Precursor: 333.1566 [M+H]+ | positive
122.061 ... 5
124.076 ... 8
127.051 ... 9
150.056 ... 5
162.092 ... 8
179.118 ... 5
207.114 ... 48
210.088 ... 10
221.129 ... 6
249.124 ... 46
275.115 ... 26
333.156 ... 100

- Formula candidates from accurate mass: C16H20N4O4 (+2.6 ppm), C12H24F3N2O3P (+5.0 ppm), C15H24O8 (+6.6 ppm); 49 CHNOPSFCl formulas within 10 ppm
- Chemical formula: C16H20N4O4
- Assigned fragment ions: 275.115 C13H15N4O3+; 249.124 C13H17N2O3+; 221.129 C12H17N2O2+; 210.088 C9H12N3O3+; 207.114 C11H15N2O2+; 150.056 C8H8NO2+; 127.051 C5H7N2O2+; 124.076 C7H10NO+
- Functional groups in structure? amide; morpholine
- Structural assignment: Cc1noc(C2CN(C(=O)c3noc4c3CCCC4)CC(C)O2)n1
- Instrument: Bruker timsTOF Pro 2
- Collision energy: 20 eV
- Collision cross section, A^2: 175.1
